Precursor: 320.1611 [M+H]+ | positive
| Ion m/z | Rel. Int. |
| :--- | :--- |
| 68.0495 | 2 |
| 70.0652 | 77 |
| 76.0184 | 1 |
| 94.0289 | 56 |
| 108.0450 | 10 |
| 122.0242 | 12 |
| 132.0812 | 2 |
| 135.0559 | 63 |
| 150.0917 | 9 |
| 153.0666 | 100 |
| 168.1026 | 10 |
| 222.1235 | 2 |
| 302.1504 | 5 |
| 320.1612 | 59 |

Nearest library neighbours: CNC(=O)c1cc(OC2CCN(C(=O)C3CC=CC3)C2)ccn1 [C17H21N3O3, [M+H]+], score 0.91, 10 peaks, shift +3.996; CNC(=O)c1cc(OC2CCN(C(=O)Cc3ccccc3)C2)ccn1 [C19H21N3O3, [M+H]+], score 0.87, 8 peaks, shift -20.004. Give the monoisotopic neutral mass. 319.1532. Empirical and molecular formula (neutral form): C16H21N3O4. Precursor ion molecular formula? C16H22N3O4+. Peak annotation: 153.0666 C7H9N2O2+; 135.0559 C7H7N2O+; 122.0242 C6H4NO2+; 94.0289 C5H4NO+; 70.0652 C4H8N+. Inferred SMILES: CNC(=O)c1cc(OC2CCN(C(=O)C3(O)CCC3)C2)ccn1. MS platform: Bruker timsTOF Pro 2. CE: stepped 20/40/60 eV. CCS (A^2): 168.5.
